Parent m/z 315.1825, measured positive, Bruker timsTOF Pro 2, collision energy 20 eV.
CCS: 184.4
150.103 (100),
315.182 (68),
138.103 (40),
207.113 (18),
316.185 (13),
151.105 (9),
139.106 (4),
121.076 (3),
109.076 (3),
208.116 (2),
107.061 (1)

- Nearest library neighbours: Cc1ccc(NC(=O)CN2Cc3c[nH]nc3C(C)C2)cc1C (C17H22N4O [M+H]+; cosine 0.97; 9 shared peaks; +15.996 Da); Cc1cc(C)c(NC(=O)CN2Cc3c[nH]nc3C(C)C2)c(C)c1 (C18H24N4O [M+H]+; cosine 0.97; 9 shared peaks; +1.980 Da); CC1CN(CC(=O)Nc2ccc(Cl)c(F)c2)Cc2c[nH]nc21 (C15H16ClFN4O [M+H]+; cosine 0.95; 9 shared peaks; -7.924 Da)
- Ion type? [M+H]+
- What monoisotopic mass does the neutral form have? 314.1743
- Formula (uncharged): C17H22N4O2
- What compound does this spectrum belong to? N-(4-ethoxyphenyl)-2-{7-methyl-2H,4H,5H,6H,7H-pyrazolo[4,3-c]pyridin-5-yl}acetamide
- 2D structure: O(CC)c1ccc(NC(=O)CN2Cc3c[nH]nc3C(C)C2)cc1
